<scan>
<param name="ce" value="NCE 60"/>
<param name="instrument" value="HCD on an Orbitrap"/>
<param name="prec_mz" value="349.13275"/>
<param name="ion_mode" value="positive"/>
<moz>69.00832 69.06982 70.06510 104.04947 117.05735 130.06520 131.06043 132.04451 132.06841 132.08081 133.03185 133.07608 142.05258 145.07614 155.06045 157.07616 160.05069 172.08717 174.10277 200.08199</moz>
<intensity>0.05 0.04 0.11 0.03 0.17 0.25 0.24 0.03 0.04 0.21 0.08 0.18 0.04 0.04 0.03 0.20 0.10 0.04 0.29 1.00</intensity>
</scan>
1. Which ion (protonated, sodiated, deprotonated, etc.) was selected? [M+H]+
2. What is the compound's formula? C16H20N4O3S
3. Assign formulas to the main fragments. 200.08199 C11H10N3O+; 174.10277 C10H12N3+; 157.07616 C10H9N2+
4. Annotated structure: Cc1cc(NC(=O)NC2(C)CCS(=O)(=O)C2)nn1-c1ccccc1
